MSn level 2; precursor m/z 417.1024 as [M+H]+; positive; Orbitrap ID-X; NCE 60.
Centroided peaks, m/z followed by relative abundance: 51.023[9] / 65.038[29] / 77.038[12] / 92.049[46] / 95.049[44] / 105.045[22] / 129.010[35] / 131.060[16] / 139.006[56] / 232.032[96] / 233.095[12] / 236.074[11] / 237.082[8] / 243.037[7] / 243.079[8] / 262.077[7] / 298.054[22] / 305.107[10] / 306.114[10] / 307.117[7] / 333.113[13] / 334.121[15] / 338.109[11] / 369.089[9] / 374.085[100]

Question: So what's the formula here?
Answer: C22H14ClFN6
Question: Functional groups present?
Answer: benzene ring, pyrazole, aryl fluoride, aryl chloride
Question: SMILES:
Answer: Fc1ccccc1-c1c(-c2nnnn2-c2ccccc2)cnn1-c1cccc(Cl)c1
